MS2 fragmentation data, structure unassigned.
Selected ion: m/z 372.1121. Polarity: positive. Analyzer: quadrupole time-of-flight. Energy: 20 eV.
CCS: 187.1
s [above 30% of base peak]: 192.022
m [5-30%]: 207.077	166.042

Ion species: [M+H]+. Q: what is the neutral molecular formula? C19H18ClN3O3. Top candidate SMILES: COc1ccc(NC(C)=O)cc1NC(=O)c1c(Cl)c2ccccc2n1C.
